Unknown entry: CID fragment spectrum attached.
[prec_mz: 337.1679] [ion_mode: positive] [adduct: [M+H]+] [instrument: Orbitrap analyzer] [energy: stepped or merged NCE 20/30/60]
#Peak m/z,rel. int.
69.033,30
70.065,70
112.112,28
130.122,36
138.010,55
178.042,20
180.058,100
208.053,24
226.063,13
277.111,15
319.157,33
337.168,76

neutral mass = 336.1605
precursor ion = C18H26ClN2O2+
fragments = 319.157 C18H24ClN2O+; 208.053 C11H11ClNO+; 180.058 C10H11ClN+; 138.010 C7H5ClN+; 130.122 C7H16NO+; 112.112 C7H14N+; 70.065 C4H8N+; 69.033 C4H5O+
neutral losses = H2O (water) to 319.157
diagnostic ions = 70.065 = pyrrolinium (proline/pyrrolidine immonium)
formula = C18H25ClN2O2
rdbe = 7
groups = amide, alcohol, aniline nitrogen, benzene ring, pyrrolidine, aryl chloride
smiles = CC(O)CC1CCCN1C(=O)C1CCN(c2ccccc2Cl)C1
name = 1-{1-[1-(2-chlorophenyl)pyrrolidine-3-carbonyl]pyrrolidin-2-yl}propan-2-ol
